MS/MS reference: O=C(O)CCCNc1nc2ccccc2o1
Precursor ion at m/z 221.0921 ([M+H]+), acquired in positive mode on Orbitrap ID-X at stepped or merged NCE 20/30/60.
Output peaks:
Peak m/z     intensity    label
======================================
221.0931     66           C11H13N2O3+
203.0819     100          C11H11N2O2+
185.0710     16           C11H9N2O+
135.0552     40           C7H7N2O+
87.0439      17           C4H7O2+
69.0332      10           C4H5O+
45.0333      14           C2H5O+
43.0177      15           C2H3O+
